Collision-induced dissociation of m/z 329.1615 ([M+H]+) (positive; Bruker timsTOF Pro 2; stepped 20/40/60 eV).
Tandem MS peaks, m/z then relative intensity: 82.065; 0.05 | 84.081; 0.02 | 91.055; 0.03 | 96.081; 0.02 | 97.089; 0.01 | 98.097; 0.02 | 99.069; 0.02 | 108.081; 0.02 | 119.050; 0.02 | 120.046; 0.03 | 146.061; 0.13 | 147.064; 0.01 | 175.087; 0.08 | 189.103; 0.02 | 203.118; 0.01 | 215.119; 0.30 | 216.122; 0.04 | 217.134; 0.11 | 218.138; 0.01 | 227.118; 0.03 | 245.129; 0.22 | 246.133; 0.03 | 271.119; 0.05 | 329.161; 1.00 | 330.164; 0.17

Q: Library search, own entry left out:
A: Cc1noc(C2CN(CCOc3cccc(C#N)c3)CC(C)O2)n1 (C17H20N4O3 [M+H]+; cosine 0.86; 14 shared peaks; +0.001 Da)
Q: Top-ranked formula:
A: C17H20N4O3
Q: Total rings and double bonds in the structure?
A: 10
Q: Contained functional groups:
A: tertiary amine; nitrile; benzene ring; morpholine
Q: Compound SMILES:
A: Cc1noc(C2CN(CCOc3ccccc3C#N)CC(C)O2)n1
